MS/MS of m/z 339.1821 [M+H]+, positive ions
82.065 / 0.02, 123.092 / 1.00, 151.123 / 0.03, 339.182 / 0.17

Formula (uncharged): C19H22N4O2
SMILES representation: Cn1nc(C)c(CC(C)c2nc(-c3ccc4c(c3)CCO4)no2)c1C
Instrument: Bruker timsTOF Pro 2
Collision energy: stepped 20/40/60 eV
CCS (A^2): 184.8
